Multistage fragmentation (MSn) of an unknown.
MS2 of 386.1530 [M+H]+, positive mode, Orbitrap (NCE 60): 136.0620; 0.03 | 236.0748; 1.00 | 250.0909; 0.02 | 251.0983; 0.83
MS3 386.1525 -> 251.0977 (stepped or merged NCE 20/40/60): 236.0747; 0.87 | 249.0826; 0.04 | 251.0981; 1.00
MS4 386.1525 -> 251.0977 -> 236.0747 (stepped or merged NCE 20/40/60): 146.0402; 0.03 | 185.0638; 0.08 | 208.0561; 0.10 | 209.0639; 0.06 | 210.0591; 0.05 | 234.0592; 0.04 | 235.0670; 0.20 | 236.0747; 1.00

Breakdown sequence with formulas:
C21H17FN7+ -(C5H5N5)-> C16H12FN2+ -(CH3)-> C15H9FN2+
formula: C21H16FN7
smiles: CC(Nc1ncnc2nc[nH]c12)c1cc2ccc(F)cc2nc1-c1ccccn1
